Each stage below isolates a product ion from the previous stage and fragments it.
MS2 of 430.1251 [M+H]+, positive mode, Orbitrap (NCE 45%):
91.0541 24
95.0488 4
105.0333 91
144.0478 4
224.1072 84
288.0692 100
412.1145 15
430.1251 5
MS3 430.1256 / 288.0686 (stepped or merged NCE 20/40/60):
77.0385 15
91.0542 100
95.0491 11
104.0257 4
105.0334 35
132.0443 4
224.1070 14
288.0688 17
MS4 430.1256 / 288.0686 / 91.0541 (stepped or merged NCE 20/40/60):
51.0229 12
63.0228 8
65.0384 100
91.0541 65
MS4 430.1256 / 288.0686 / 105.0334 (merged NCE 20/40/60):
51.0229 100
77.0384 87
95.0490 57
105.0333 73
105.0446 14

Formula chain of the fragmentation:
C21H24N3O3S2+, minus C6H10N2S gives C15H14NO3S+, minus C8H7NO3S gives C7H7+
C21H24N3O3S2+, minus C6H10N2S gives C15H14NO3S+, minus C8H9NO2S gives C7H5O+
- What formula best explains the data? C21H23N3O3S2
- Translate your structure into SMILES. CC(C)c1csc(NC(=O)c2ccc(S(=O)(=O)N(C)Cc3ccccc3)cc2)n1
